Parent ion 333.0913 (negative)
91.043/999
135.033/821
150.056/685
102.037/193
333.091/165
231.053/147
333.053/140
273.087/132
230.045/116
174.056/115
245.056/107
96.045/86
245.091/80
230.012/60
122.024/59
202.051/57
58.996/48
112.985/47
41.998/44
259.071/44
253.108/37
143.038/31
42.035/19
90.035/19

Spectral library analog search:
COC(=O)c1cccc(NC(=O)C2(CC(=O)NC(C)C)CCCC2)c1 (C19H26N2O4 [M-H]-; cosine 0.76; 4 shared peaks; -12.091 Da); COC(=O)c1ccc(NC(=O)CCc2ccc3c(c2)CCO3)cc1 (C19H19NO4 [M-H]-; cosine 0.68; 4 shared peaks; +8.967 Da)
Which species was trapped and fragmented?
[M-H]-
Candidate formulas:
C16H18N2O4S (-0.5 ppm), C15H20ClFO5 (+0.7 ppm), C11H21F2O7P (-2.2 ppm), C24H14O2 (-2.4 ppm); 46 CHNOPSFCl formulas within 5 ppm
Predicted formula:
C16H18N2O4S
Major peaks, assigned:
150.056 C8H8NO2-, 135.033 C7H5NO2-, 91.043 C6H5N-
What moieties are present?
ester, imide, methoxy, tertiary amine, thioether, benzene ring
Assigned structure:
COC(=O)c1ccc(N2C(=O)CC(N3CCSCC3)C2=O)cc1
Instrument:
Orbitrap ID-X, MSn scans merged into one pseudo-MS2
Energy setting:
NCE 20/30/40/60 merged
